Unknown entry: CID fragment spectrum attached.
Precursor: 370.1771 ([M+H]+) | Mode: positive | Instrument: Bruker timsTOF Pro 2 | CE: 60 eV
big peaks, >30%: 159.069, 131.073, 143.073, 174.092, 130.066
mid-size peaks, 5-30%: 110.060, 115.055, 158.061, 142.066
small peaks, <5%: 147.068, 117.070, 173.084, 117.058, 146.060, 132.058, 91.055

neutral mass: 369.1689
precursor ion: C20H24N3O4+
fragments: 174.092 C11H12NO+, 159.069 C10H9NO+, 143.073 C10H9N+, 131.073 C9H9N+, 130.066 C9H8N+
diagnostic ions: 130.066 = indolylmethyl (quinolinium)
formula: C20H23N3O4
rdbe: 11
groups: methoxy, urea, benzene ring, indole
name: 3-[2-(5-methoxy-1H-indol-3-yl)ethyl]-1-[4-(methoxymethoxy)phenyl]urea
smiles: COCOc1ccc(NC(=O)NCCc2c[nH]c3ccc(OC)cc23)cc1
